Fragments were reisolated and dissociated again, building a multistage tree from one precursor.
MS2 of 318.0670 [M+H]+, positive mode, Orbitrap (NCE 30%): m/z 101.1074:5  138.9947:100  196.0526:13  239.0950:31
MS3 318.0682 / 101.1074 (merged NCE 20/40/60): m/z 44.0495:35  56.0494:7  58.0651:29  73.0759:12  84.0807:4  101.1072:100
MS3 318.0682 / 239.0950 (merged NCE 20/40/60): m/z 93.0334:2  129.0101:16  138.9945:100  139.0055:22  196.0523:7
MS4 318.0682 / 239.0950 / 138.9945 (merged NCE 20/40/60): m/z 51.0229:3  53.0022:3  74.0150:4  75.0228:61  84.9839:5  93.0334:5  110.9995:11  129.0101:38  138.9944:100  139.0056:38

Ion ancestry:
C12H17ClN3O3S+, minus C7H4ClNO3S gives C5H13N2+
C12H17ClN3O3S+, minus HNO2S gives C12H16ClN2O+, minus C5H12N2 gives C7H4ClO+
Suggest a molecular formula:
C12H16ClN3O3S
SMILES:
NS(=O)(=O)N1CCCN(C(=O)c2ccc(Cl)cc2)CC1
